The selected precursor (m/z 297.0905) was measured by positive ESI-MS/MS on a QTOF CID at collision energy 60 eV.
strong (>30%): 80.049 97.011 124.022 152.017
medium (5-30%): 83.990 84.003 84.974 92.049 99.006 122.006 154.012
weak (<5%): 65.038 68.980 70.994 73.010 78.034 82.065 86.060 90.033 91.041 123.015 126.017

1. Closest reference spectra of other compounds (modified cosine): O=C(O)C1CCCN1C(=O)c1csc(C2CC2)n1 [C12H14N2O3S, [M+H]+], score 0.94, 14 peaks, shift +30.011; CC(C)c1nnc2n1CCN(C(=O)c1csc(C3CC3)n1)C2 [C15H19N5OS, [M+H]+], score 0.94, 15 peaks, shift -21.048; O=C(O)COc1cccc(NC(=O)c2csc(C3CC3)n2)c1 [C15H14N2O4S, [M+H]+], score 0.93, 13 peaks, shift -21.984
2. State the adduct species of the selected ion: [M+H]+
3. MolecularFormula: C13H16N2O4S
4. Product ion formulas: 152.017 C7H6NOS+, 124.022 C6H6NS+, 122.006 C6H4NS+, 83.990 C3H2NS+, 80.049 C5H6N+
5. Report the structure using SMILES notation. O=C(O)CC1CN(C(=O)c2csc(C3CC3)n2)CCO1
